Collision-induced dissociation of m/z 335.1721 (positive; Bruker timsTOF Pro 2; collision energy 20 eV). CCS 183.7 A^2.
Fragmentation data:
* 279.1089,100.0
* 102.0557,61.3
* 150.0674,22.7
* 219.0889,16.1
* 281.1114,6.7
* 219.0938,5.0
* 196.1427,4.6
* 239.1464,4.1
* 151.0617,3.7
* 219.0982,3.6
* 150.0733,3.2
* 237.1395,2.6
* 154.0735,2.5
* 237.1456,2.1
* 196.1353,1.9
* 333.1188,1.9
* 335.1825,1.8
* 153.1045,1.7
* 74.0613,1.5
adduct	[M+H]+
formula	C16H22N4O4
smiles	COC(=O)CN(CC(=O)Nc1ccc2[nH]c(=O)[nH]c2c1)C(C)(C)C
name	methyl 2-[tert-butyl({[(2-oxo-2,3-dihydro-1H-1,3-benzodiazol-5-yl)carbamoyl]methyl})amino]acetate
